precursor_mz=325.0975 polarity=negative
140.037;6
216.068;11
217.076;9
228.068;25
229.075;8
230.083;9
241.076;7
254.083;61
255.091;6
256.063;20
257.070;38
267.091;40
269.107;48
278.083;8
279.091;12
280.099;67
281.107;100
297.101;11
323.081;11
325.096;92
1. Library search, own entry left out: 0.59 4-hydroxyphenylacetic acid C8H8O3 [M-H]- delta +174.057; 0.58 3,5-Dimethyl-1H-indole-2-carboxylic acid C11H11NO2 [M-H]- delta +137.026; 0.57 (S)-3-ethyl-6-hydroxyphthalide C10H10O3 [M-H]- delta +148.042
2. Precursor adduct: [M-H]-
3. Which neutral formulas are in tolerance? C18H18ClF3 (-0.4 ppm), C13H24ClFN2S2 (-1.7 ppm), C21H14N2O2 (-2.3 ppm), C10H16F2N4O6 (+3.0 ppm), C14H19N2O5P (+5.0 ppm); 29 CHNOPSFCl formulas within 5 ppm
4. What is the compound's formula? C21H14N2O2
5. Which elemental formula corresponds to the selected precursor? C21H13N2O2-
6. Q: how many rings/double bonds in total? 16
7. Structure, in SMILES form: N#Cc1c[nH]c2ccc(-c3ccc(-c4c(O)cccc4O)cc3)cc12
8. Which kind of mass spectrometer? Orbitrap ID-X
9. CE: NCE 60%
